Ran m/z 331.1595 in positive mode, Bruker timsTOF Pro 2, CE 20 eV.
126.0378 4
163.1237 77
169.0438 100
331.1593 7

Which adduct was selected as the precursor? [M+H]+. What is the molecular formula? C17H22N4OS. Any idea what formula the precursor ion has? C17H23N4OS+. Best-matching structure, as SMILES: CC(CNC(=O)N1CCN(c2ccccc2)CC1)c1nccs1.
